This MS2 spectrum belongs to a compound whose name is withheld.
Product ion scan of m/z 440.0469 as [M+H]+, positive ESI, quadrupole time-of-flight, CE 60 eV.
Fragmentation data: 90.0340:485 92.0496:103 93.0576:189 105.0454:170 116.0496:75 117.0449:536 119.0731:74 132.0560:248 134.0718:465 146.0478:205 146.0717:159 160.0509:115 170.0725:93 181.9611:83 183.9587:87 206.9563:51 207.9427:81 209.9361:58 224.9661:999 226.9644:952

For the [M+H]+ case the neutral comes to 440.0469 - 1.0073 = 439.0396 Da.
Elemental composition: C18H14BrN7O2, +0.9 ppm, RDBE 15.
Breaking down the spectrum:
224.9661 C8H6BrN2O+, loss of C10H9N5O
117.0449 C7H5N2+, loss of C11H10BrN5O2
93.0576 C6H7N+, loss of C12H8BrN6O2
92.0496 C6H6N+, loss of C12H9BrN6O2
90.0340 C6H4N+, loss of C12H11BrN6O2
Spectrum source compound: O=C(CCn1cnc2ccc(Br)cc2c1=O)Nc1cccc(-n2cnnn2)c1, C18H14BrN7O2.
